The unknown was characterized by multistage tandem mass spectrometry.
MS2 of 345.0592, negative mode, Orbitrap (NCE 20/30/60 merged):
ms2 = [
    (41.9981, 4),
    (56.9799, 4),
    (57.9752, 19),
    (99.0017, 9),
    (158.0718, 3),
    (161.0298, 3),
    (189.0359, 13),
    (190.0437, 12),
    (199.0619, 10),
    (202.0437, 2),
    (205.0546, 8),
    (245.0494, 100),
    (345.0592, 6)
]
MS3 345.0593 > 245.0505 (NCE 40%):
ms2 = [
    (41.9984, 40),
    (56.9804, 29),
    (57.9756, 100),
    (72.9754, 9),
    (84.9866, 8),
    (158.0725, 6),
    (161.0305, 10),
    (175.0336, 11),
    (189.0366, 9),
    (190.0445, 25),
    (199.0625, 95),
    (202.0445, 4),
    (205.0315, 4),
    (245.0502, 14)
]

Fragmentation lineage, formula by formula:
C14H13N6OS2- -(C3H4N2S)-> C11H9N4OS-
1. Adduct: [M-H]-
2. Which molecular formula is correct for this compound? C14H14N6OS2
3. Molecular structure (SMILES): Cc1ccc(-c2nnc(SCC(=O)Nc3nccs3)n2N)cc1
